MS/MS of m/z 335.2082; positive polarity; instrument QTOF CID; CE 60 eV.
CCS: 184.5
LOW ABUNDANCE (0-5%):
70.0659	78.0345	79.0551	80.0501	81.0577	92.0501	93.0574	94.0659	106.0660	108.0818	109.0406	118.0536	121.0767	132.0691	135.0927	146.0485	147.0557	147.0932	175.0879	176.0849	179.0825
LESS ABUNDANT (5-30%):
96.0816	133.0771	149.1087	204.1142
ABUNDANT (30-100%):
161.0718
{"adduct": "[M+H]+", "formula": "C17H26N4O3", "groups": "ester, amide, tertiary amine, piperidine, imidazole", "smiles": "C(=O)(CN1CCC(c2nc(C)c(C(=O)OCC)[nH]2)CC1)NC1CC1"}
